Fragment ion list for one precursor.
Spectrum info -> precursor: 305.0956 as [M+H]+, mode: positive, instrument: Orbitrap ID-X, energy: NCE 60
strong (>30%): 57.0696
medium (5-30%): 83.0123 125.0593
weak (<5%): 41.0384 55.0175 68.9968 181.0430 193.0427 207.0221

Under [M+H]+, neutral M equals 305.0956 - 1.0073 = 304.0883 Da.
Elemental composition C15H16N2O3S (+0.5 ppm, RDBE 9), picked from 31 formulas within 5 ppm.
Main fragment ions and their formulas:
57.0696 C4H9+, loss of C11H8N2O3S; butyl cation
41.0384 C3H5+, loss of C12H12N2O3S
Interpreted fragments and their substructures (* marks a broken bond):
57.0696 *CCCC
Our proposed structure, CCCCc1c(O)nc2sc3cc(OC)ccc3n2c1=O, matches the formula C15H16N2O3S.
